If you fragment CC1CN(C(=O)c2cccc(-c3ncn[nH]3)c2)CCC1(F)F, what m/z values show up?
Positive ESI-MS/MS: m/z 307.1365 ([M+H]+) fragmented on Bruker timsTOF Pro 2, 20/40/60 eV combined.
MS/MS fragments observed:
strong (>30%): 144.056 172.051 307.138
medium (5-30%): 90.035 117.046 287.131
weak (<5%): 79.055 99.062 102.035
Collision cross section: 170.2
